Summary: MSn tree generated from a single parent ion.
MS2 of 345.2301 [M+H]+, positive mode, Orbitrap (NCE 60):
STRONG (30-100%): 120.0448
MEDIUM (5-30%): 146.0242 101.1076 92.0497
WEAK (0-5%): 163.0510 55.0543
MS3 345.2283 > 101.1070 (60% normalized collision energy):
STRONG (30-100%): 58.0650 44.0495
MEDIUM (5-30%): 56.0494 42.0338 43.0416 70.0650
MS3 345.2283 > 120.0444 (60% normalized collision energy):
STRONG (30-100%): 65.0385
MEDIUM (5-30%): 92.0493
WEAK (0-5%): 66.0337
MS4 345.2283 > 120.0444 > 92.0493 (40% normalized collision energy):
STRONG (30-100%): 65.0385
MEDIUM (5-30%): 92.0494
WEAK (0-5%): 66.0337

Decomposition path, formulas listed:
C19H29N4O2+ -(C14H16N2O2)-> C5H13N2+
C19H29N4O2+ -(C12H23N3O)-> C7H6NO+ -(CO)-> C6H6N+
Elemental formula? C19H28N4O2. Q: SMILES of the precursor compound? CN1CCN(C(=O)c2ccccc2NC(=O)NC2CCCCC2)CC1.
